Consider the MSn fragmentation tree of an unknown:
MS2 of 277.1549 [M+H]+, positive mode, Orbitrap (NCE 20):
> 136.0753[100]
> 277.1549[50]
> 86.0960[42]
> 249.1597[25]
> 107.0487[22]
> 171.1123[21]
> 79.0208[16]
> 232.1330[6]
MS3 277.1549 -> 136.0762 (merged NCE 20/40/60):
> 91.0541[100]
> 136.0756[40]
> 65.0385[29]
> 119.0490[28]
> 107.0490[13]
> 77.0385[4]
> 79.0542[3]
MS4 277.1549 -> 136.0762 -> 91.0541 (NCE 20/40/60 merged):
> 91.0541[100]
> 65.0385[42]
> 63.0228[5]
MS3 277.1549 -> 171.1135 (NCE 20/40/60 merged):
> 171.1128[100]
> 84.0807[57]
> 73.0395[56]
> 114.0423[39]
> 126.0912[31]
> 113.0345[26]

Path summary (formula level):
C15H21N2O3+ -(C7H11NO2)-> C8H10NO+ -(CH3NO)-> C7H7+
C15H21N2O3+ -(C7H6O)-> C8H15N2O2+
Based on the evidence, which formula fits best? C15H20N2O3
SMILES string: CC(C)CC1NC(=O)C(Cc2ccc(O)cc2)NC1=O
Which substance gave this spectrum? cyclo(L-Tyr-L-Leu)
